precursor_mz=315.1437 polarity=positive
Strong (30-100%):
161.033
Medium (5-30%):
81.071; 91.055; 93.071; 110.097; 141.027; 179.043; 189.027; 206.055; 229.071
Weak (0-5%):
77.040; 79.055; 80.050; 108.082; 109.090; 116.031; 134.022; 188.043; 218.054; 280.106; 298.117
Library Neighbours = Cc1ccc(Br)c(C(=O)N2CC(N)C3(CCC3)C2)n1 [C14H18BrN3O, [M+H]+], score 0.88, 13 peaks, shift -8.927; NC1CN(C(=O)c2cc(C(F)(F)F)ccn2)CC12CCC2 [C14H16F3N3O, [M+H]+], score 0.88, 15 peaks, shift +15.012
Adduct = [M+H]+
Formula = C14H17F3N4O
Groups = amide, primary amine, pyrrolidine, pyrimidine, trifluoromethyl
Smiles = C(F)(F)(F)c1cc(C)nc(C(=O)N2CC(N)C3(CCC3)C2)n1
Instrument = Bruker timsTOF Pro 2
Collision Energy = 40 eV
Ccs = 168.7
